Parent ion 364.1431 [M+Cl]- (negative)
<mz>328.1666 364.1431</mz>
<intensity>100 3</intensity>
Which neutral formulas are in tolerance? C18H23N3O3 (-0.7 ppm), C9H25FN7O3P (-1.1 ppm), C14H27F3NO2P (+1.7 ppm), C12H29Cl2N5O (-3.7 ppm); 17 CHNOPSFCl formulas within 5 ppm. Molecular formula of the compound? C18H23N3O3. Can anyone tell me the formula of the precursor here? C18H23ClN3O3-. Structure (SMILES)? O=C1CCCC2=C1C(c1cn(CC)nc1C)C(C(=O)OC)=C(C)N2. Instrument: Orbitrap ID-X. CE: NCE 15%.
